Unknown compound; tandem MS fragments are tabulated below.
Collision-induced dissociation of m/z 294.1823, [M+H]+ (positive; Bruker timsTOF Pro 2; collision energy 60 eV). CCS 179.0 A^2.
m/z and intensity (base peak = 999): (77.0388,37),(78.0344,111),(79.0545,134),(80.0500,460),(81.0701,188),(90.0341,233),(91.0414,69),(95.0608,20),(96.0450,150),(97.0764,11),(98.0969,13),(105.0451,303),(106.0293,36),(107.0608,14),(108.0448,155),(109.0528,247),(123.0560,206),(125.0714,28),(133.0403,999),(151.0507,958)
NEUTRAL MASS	293.1739
PRECURSOR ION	C15H24N3O3+
FORMULA	C15H23N3O3
RDBE	6
GROUPS	alcohol, urea, pyridine
SMILES	n1ccc(CNC(=O)NC2CCC(O)CC2)cc1OCC
